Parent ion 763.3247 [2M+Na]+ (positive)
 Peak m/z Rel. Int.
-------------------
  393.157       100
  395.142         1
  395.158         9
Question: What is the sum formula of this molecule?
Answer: C16H26N4O4S
Question: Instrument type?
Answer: Bruker timsTOF Pro 2
Question: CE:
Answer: 40 eV
Question: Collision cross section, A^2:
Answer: 264.7
